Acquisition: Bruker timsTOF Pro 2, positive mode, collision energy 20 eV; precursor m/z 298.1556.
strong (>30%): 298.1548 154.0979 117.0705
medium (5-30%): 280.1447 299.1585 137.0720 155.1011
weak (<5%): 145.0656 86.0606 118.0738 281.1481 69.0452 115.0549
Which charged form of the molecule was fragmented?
[M+H]+
What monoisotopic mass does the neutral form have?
297.1477
Formula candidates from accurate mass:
C11H25Cl2N5 (-1.3 ppm), C17H19N3O2 (+2.0 ppm), C15H24NO3P (-3.6 ppm), C10H24FN5S2 (+8.8 ppm); 22 CHNOPSFCl formulas within 10 ppm
What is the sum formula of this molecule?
C17H19N3O2
Label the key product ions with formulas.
280.1447 C17H18N3O+, 154.0979 C7H12N3O+, 117.0705 C9H9+
Neutral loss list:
H2O (water) to 280.1447
Degree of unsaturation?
10
Canonical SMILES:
O=C(NC1CC(O)C1n1cccn1)C1Cc2ccccc2C1
